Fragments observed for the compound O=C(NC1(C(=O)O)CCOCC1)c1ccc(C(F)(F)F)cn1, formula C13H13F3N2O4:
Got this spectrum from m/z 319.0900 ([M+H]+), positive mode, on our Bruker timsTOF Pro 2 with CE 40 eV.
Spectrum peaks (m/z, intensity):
above 30% of base peak: 146.0218	174.0168 | 5-30%: 82.0660	83.0500	99.0452	164.0327	173.0327	227.0797	237.0645	243.0746	255.0747 | below 5%: 80.0503	108.0447	148.0374	191.0432	215.0796
CCS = 165.7
